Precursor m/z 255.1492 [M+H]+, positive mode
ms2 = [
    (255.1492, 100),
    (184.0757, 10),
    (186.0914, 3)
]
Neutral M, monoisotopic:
254.1419
Which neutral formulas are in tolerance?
C16H18N2O (0.0 ppm), C8H20ClFN6 (-1.1 ppm), C6H16F2N8O (+1.6 ppm), C8H22N4O3S (+2.6 ppm), C13H19FN2O2 (-4.5 ppm)
Best-fit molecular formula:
C16H18N2O
Assign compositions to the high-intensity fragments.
186.0914 C12H12NO+, 184.0757 C12H10NO+
Please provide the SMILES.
Cc1ccc2nc(C)c(C(=O)NCC3CC3)cc2c1
Instrument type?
Orbitrap ID-X
CE:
NCE 20
